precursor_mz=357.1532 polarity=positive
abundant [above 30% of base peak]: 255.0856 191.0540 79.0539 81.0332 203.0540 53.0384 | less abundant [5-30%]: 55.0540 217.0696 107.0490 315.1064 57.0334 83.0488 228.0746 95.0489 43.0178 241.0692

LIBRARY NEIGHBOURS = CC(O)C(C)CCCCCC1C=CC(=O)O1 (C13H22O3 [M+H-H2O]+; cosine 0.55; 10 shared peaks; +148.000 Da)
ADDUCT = [M+H]+
FORMULA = C16H19F3N4O2
FRAGMENTS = 255.0856 C11H10F3N4+, 191.0540 C6H6F3N4+, 79.0539 C6H7+
RDBE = 8
CLASS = Amines
NAME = Ketohexokinase inhibitor 1
SMILES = CC1CCN1c1nc(N2CC3C(CC(=O)O)C3C2)cc(C(F)(F)F)n1
INSTRUMENT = Orbitrap ID-X
COLLISION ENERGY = NCE 60
